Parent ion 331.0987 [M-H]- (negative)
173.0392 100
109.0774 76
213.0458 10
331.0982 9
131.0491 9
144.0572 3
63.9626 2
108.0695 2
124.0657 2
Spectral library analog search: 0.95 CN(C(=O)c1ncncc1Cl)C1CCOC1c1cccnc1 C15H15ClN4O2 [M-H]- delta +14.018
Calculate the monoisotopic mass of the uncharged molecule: 332.1055
What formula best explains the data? C14H16N6O2S
Mass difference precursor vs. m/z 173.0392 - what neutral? C8H6N4
What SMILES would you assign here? CC(C)n1cnc(S(=O)(=O)Nc2ncn(-c3ccccc3)n2)c1
Instrument: Bruker timsTOF Pro 2
Collision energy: 40 eV
CCS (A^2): 182.3
